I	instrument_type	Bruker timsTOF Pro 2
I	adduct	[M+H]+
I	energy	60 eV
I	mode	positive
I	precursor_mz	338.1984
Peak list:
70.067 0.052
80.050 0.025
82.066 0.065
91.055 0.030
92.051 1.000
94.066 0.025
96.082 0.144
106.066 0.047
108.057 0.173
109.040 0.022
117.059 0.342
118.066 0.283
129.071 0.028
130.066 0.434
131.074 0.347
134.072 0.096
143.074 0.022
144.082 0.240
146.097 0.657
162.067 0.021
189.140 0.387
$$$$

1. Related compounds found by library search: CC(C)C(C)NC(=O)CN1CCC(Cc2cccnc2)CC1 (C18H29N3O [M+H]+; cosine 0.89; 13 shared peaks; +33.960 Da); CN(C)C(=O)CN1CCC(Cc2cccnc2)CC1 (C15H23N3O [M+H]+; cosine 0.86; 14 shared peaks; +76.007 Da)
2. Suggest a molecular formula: C19H23N5O
3. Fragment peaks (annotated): 146.097 C10H12N+; 130.066 C9H8N+; 92.051 C6H6N+
4. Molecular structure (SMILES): Cn1cc(-c2cc(CN3CCC(Cc4cccnc4)CC3)on2)cn1
